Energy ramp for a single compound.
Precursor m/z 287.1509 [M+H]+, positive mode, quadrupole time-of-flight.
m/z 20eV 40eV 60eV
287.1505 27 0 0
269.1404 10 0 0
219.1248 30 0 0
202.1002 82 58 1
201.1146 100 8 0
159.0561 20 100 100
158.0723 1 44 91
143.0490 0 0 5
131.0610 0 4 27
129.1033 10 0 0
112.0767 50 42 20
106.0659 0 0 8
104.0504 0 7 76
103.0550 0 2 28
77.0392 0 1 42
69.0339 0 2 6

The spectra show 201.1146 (C11H13N4+) as the strongest signal at low energy, with 159.0561 (C9H7N2O+) taking its place at high energy.
fragments	269.1404 C15H17N4O+; 219.1248 C11H15N4O+; 202.1002 C11H12N3O+; 201.1146 C11H13N4+; 159.0561 C9H7N2O+; 158.0723 C9H8N3+; 131.0610 C8H7N2+; 112.0767 C6H10NO+
formula	C15H18N4O2
name	N-[2-(cyclopropylformamido)ethyl]-5-methyl-1H-indazole-3-carboxamide
smiles	Cc1ccc2[nH]nc(C(=O)NCCNC(=O)C3CC3)c2c1
